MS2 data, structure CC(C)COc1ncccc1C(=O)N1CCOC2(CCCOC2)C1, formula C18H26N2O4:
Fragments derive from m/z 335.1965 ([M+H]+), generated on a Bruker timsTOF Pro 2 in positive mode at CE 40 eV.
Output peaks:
STRONG [above 30% of base peak] | 122.024 [C6H4NO2+] / 97.066 [C6H9O+]
MEDIUM [5-30%] | 165.067 [C8H9N2O2+] / 158.119 [C8H16NO2+] / 140.108 [C8H14NO+] / 121.040 [C6H5N2O+] / 94.029 [C5H4NO+] / 79.055 [C6H7+]
WEAK [below 5%] | 114.093 [C6H12NO+]
